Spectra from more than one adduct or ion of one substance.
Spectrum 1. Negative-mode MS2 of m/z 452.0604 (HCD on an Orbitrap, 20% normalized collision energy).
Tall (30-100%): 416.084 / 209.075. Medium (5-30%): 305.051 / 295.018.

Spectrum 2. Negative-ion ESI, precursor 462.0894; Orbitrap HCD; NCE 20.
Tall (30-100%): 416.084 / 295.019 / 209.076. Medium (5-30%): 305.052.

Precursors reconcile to 417.0910 from 452.0604 as [M+Cl]-, 417.0912 from 462.0894 as [M+HCOO]-.
formula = C20H20ClN3O3S
fragments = from the [M+HCOO]- precursor, 416.084 C20H19ClN3O3S-, 209.076 C10H13N2OS-
smiles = CNC(=S)N(Cc1ccc(OC)cc1)C1CC(=O)N(c2ccc(Cl)cc2)C1=O
